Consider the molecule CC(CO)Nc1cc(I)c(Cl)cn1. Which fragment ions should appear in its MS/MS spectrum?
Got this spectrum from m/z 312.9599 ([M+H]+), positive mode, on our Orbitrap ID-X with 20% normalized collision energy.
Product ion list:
254.918,25 294.950,21 312.960,100
